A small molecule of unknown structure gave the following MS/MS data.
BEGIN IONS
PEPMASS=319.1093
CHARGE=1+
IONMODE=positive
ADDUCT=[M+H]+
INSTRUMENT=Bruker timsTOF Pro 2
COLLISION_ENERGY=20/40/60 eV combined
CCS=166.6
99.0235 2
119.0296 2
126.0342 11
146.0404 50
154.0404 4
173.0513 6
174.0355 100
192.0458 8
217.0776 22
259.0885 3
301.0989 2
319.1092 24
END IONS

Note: [M+H]+ assumed; M = 319.1093 - 1.0073 = 318.1020 Da.
Formula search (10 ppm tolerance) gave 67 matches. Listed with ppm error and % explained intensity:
C16H15FN2O4 +1.4 ppm, 98%
C9H23N2O6PS +1.8 ppm, 92%
C16H18N2O3S -5.6 ppm, 91%
Consensus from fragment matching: C16H15FN2O4 (+1.4 ppm error, RDBE 10).
Fragment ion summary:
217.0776 C12H10FN2O+, loss of C4H6O3
174.0355 C10H5FNO+, loss of C6H11NO3
173.0513 C10H6FN2+, loss of C6H10O4
146.0404 C9H5FN+, loss of C7H11NO4
126.0342 C9H4N+, loss of C7H12FNO4
Product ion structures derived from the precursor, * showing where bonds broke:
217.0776 *CCN(*)C(=O)c1cc(F)cc2cccnc12
174.0355 *C(=O)c1cc(F)cc2cccnc12
146.0404 *c1cc(F)cc2cccnc12
126.0342 *c1cc(*)c2ncccc2c1
Compound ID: 2-[4-(6-fluoroquinoline-8-carbonyl)morpholin-3-yl]acetic acid; molecular formula C16H15FN2O4; SMILES O=C(O)CC1COCCN1C(=O)c1cc(F)cc2cccnc12
